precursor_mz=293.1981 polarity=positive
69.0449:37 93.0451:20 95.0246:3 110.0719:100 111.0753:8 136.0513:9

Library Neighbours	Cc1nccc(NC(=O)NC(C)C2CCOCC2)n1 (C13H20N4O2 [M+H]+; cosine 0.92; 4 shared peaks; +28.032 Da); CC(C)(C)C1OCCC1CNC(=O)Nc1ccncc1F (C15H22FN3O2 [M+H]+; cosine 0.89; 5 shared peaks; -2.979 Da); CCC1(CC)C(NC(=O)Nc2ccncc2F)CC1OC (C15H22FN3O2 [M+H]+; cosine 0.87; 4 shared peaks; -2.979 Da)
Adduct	[M+H]+
Formula	C15H24N4O2
Fragments	136.0513 C6H6N3O+; 110.0719 C5H8N3+; 93.0451 C5H5N2+; 69.0449 C3H5N2+
Smiles	C1COC(C(C)(C)C)C1CNC(=O)Nc1ccnc(C)n1
Instrument	Bruker timsTOF Pro 2
Collision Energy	60 eV
Ccs	180.7
